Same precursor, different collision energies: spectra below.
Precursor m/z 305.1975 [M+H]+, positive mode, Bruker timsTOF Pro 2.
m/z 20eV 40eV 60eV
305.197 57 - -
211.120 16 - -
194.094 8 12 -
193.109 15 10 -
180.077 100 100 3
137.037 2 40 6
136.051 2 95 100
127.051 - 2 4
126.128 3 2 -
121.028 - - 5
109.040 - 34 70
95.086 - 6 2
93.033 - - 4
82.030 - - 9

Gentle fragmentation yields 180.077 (C8H10N3O2+) as the main ion, while stronger fragmentation makes 136.051 (C6H6N3O+) the main ion.
FRAGMENTS: 211.120 C9H15N4O2+; 194.094 C9H12N3O2+; 193.109 C9H13N4O+; 180.077 C8H10N3O2+; 136.051 C6H6N3O+; 109.040 C5H5N2O+
FORMULA: C16H24N4O2
SMILES: COc1cnc(C(=O)N2CCN(C)CC23CCCCC3)nc1
